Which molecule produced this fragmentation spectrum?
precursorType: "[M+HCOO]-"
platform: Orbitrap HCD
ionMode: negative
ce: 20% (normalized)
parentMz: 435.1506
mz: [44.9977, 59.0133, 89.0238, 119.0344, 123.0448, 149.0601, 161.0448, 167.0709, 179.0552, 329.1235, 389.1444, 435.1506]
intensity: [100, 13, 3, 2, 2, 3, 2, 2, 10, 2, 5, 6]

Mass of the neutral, [M+HCOO]- basis: 435.1506 - 44.9982 = 390.1524 Da
Neutral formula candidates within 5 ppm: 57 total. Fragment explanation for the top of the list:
C17H26O10 -0.5 ppm, 100%
C18H30O5S2 -2.7 ppm, 100%
C14H18N10O4 +2.9 ppm, 100%
Result: C17H26O10 (-0.5 ppm, RDBE 5). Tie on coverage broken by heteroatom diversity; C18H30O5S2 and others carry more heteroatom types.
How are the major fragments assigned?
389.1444 C17H25O10-, loss of formic acid from the adduct (CH2O2)
179.0552 C6H11O6-, loss of C12H16O6
149.0601 C9H9O2-, loss of C9H18O10
59.0133 C2H3O2-, loss of C16H24O10; acetate or sugar cross-ring ion
44.9977 CHO2-, loss of C17H26O10
Substructures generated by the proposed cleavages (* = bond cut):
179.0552 *OC1OC(CO)C(O)C(O)C1O
149.0601 *C1OC=CC2(O)CCC(*)(C)C12
59.0133 *OC(C)=O
Classification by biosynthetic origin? Terpenoids / Monoterpenoids
Thus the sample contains reptoside (C17H26O10), drawn as O(C1OC(CO)C(O)C(O)C1O)C1OC=CC2(O)CCC(C)(OC(C)=O)C12.
